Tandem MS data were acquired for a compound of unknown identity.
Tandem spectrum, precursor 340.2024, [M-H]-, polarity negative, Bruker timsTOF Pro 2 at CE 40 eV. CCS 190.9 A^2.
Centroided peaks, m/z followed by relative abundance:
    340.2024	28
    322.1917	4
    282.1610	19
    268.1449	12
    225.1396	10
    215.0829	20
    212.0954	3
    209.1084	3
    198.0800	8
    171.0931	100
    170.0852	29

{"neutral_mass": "341.2103", "precursor_ion": "C20H26N3O2-", "fragments": "215.0829 C12H11N2O2-, 171.0931 C11H11N2-, 170.0852 C11H10N2-", "formula": "C20H27N3O2", "rdbe": "9", "groups": "amide, benzene ring, morpholine, imidazole", "smiles": "Cc1cccc(-c2nc(C(=O)N3CC(C)(C)OC(C)(C)C3)c(C)[nH]2)c1", "name": "2,2,6,6-tetramethyl-4-[5-methyl-2-(3-methylphenyl)-1H-imidazole-4-carbonyl]morpholine"}
